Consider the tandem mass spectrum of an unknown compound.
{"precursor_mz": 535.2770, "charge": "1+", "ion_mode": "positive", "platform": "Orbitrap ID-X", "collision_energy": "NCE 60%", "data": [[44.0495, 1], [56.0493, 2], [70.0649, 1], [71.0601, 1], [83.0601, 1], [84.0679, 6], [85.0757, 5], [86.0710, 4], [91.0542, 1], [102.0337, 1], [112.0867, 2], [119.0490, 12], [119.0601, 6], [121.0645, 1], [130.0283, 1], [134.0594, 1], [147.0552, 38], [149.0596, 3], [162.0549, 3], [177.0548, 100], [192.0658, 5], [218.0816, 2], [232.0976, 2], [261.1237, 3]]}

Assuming [M+H]+, subtracting the adduct gives 535.2770 - 1.0073 = 534.2697 Da for the neutral.
Accurate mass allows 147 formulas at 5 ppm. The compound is C27H34N8O4 (-1.1 ppm, 15 rings plus double bonds).
Key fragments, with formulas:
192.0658 C10H10NO3+, loss of C17H25N7O
177.0548 C10H9O3+, loss of C17H26N8O
147.0552 C8H7N2O+, loss of C19H28N6O3
119.0601 C7H7N2+, loss of C20H28N6O4
119.0490 C8H7O+, loss of C19H28N8O3
85.0757 C4H9N2+, loss of C23H26N6O4
84.0679 C4H8N2+, loss of C23H27N6O4
The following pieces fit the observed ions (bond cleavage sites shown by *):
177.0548 *Cc1cc(C(*)=O)cc(C(=O)OC)c1
147.0552 *C(=O)c1ccc(C(=N)N)cc1
119.0601 *c1ccc(C(=N)N)cc1
All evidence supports C27H34N8O4 with the connectivity COC(=O)c1cc(CN2CCN(C(=N)N)CC2)cc(C(=O)N2CCN(C(=O)c3ccc(C(=N)N)cc3)CC2)c1.
